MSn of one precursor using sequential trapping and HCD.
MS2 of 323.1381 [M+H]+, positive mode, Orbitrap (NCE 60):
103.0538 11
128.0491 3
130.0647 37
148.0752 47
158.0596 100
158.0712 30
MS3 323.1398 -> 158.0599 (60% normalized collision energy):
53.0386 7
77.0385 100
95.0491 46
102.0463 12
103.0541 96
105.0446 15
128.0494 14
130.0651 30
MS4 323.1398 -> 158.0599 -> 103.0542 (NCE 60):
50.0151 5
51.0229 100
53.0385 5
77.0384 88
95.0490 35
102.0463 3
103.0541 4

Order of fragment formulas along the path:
C19H19N2O3+ -(C9H11NO2)-> C10H8NO+ -(C2HNO)-> C8H7+
Anyone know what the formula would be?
C19H18N2O3
Structure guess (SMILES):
Cn1ccc2cc(C(=O)NC(Cc3ccccc3)C(=O)O)ccc21
Name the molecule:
EiM08-36796
